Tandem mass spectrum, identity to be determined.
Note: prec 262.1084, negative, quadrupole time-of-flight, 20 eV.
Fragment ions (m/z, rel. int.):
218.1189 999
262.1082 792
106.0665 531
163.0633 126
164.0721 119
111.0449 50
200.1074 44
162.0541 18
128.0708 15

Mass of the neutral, [M-H]- basis: 262.1084 + 1.0073 = 263.1157 Da
10 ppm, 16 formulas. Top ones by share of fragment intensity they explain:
C14H17NO4 -0.3 ppm, 99%
C8H18N5O3P +3.6 ppm, 100%
C7H14FN7O3 +5.6 ppm, 100%
Candidate C14H17NO4 preferred (-0.3 ppm, RDBE 7); candidates such as C8H18N5O3P achieve the same coverage only with more heteroatom kinds.
Candidate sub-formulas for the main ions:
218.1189 C13H16NO2-, loss of carbon dioxide (CO2)
164.0721 C9H10NO2-, loss of C5H6O2
163.0633 C9H9NO2-, loss of C5H7O2
111.0449 C6H7O2-, loss of C8H9NO2
106.0665 C7H8N-, loss of C7H8O4
Structural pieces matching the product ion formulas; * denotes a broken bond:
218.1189 *c1ccc(C)c(NC(=O)COCC2CC2)c1
164.0721 *OCC(=O)Nc1cc(*)ccc1C
163.0633 *OCC(=O)Nc1cc(*)ccc1C
111.0449 *C(=O)COCC1CC1
Answer: C14H17NO4, Cc1ccc(C(=O)O)cc1NC(=O)COCC1CC1
